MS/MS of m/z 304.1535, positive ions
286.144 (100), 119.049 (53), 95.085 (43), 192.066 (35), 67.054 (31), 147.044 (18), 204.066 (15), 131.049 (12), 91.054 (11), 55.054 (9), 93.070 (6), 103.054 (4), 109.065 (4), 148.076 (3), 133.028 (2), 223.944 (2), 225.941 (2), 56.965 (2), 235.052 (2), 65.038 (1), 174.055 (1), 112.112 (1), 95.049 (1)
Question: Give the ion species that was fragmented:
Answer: [M+H]+
Question: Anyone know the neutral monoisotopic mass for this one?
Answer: 303.1471
Question: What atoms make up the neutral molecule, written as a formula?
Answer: C17H21NO4
Question: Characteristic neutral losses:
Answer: H2O (water) to 286.144
Question: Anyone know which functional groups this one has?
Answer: lactone, amide, alcohol, benzene ring
Question: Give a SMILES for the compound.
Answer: c1ccc2c(c1)CC(C(=O)NCC1(O)CCCCC1)OC2=O
Question: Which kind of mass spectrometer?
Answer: Orbitrap ID-X
Question: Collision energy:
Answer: stepped or merged NCE 15/20/60
